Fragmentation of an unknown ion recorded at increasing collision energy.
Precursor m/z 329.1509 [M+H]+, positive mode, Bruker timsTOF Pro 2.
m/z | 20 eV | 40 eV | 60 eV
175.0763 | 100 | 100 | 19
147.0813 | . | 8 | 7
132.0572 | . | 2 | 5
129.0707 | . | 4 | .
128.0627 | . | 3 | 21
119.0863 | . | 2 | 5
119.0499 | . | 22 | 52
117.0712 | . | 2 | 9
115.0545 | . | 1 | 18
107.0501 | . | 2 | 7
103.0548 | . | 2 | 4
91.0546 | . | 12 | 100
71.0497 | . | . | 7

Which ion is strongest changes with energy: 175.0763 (C11H11O2+) at the low end, 91.0546 (C7H7+) at the high end.
What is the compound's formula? C18H20N2O4. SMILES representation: O=C1CC(N(C(=O)c2cccc(C3CCOC3)c2)C2CC2)C(=O)N1.
